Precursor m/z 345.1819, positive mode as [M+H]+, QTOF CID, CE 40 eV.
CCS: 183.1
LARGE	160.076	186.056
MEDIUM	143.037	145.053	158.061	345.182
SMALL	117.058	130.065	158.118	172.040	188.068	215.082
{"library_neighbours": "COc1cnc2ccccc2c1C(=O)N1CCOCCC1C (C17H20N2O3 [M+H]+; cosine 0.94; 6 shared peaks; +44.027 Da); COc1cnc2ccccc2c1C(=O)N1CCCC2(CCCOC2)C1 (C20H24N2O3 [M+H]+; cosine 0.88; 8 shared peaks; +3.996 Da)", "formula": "C19H24N2O4", "fragments": "186.056 C11H8NO2+; 160.076 C10H10NO+; 158.061 C10H8NO+; 145.053 C9H7NO+; 143.037 C9H5NO+; 117.058 C8H7N+", "rdbe": "9", "smiles": "COCC1CN(C(=O)c2c(OC)cnc3ccccc23)CC(C)(C)O1"}
